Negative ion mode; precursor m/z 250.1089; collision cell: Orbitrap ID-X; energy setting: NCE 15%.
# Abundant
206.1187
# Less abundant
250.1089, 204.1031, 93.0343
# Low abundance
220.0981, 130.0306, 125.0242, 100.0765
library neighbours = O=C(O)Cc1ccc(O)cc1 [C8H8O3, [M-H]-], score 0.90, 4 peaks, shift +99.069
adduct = [M-H]-
formula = C13H17NO4
smiles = CC(C)(C)C(=O)NC(C(=O)O)c1ccc(O)cc1
